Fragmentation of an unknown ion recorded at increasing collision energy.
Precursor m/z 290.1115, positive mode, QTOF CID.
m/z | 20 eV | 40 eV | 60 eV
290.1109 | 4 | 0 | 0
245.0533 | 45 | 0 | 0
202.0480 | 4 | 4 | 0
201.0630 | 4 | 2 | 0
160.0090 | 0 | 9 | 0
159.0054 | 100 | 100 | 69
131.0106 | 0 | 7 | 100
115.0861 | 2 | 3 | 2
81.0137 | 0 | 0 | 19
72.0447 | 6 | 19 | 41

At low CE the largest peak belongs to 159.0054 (C7H2F3O+); by high CE, 131.0106 (C6H2F3+) is largest.
1. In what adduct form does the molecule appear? [M+H]+
2. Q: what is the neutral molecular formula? C12H14F3N3O2
3. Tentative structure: CN(C)C(=O)NCCNC(=O)c1cc(F)c(F)cc1F
